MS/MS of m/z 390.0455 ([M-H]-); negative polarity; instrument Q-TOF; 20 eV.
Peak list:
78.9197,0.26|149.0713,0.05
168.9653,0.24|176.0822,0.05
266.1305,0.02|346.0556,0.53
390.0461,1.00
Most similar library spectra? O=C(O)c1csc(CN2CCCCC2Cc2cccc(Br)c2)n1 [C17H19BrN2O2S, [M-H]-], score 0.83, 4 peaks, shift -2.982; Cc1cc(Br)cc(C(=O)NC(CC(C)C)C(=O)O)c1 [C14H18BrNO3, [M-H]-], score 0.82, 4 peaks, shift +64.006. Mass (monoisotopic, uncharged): 391.0532. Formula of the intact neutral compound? C17H18BrN3O3. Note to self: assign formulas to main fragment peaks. 346.0556 C16H17BrN3O-, 168.9653 C7H6Br-, 78.9197 Br-. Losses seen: CO2 (carbon dioxide) to 346.0556. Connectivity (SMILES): c1c(C(=O)O)ccc(CN2CCc3nc(COC)ncc3C2)c1Br.
